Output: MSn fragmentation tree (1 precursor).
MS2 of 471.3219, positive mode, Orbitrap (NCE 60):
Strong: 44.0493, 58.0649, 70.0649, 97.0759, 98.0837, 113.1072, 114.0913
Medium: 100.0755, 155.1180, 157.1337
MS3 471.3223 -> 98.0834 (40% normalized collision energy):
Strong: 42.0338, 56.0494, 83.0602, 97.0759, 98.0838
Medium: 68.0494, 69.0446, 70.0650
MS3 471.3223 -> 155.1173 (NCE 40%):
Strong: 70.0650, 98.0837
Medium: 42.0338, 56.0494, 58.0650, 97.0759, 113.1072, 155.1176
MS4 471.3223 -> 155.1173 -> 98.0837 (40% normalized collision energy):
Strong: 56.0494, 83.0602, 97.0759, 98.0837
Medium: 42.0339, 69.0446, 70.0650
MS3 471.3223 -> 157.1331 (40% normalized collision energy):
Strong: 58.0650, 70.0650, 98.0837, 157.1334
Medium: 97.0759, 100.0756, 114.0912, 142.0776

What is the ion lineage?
C28H43N2O4+ -(C23H33O4)-> C5H10N2+
C28H43N2O4+ -(C20H28O3)-> C8H15N2O+ -(C3H5O)-> C5H10N2+
C28H43N2O4+ -(C20H26O3)-> C8H17N2O+
Precursor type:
[M+H]+
Formula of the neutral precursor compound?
C28H42N2O4
Structure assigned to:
1-{4-[2-hydroxy-3-(mesityloxy)propyl]-1-piperazinyl}-3-(mesityloxy)-2-propanol
Annotation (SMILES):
Cc1cc(C)c(OCC(O)CN2CCN(CC(O)COc3c(C)cc(C)cc3C)CC2)c(C)c1
